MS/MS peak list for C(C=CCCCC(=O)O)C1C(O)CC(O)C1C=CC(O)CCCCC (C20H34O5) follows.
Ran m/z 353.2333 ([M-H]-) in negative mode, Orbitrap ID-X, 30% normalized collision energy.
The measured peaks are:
big peaks [above 30% of base peak]: m/z 309.2061,353.2322,291.1956,193.1225
mid-size peaks [5-30%]: m/z 247.2057,209.1175,171.1020,165.1277
